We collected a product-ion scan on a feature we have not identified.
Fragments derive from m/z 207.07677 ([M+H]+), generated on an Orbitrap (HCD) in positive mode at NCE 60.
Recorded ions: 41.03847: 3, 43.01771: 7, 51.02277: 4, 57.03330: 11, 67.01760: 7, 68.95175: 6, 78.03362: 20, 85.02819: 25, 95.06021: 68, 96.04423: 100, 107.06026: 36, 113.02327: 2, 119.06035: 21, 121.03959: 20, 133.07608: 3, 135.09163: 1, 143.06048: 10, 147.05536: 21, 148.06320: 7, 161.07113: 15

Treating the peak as [M+H]+ leaves a neutral of 207.07677 - 1.0073 = 206.0695 Da.
Q: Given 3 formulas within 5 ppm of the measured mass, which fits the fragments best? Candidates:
C10H10N2O3 +1.7 ppm, 98%
C8H12F2N2S +2.8 ppm, 34%
C7H11FN2O4 -3.8 ppm, 59%
For C10H10N2O3, m/z 147.05536 corresponds to C8H7N2O+; C7H11FN2O4 offers no such fragment.
Assigned: C10H10N2O3; ppm error +1.7; rings + double bonds 7.
Fragment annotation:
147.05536 C8H7N2O+, loss of C2H4O2
119.06035 C7H7N2+, loss of C3H4O3
107.06026 C6H7N2+, loss of C4H4O3
96.04423 C5H6NO+, loss of C5H5NO2
95.06021 C5H7N2+, loss of C5H4O3
85.02819 C4H5O2+, loss of C6H6N2O
78.03362 C5H4N+, loss of C5H7NO3
Give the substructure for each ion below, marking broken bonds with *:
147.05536 *C1(*)CC(=O)N=C2C=CC=CN21
95.06021 *N=C1C=CC=CN1*
85.02819 *CC(*)(C)C(=O)O
Candidate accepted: CC1(C(=O)O)CC(=O)N=C2C=CC=CN21, C10H10N2O3.
